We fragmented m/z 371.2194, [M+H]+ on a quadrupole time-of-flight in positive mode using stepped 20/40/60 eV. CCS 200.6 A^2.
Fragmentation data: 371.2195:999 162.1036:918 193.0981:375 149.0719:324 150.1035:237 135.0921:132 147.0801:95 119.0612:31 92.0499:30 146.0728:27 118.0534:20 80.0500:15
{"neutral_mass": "370.2117", "precursor_ion": "C19H27N6O2+", "fragments": "193.0981 C10H13N2O2+; 162.1036 C9H12N3+; 149.0719 C8H9N2O+", "formula": "C19H26N6O2", "rdbe": "10", "groups": "amide, aniline nitrogen, pyrazole, pyrimidine", "smiles": "CC1Cc2c(C(=O)N3CCc4nc(N(C)C)ncc4C3)nn(C)c2C(C)O1"}
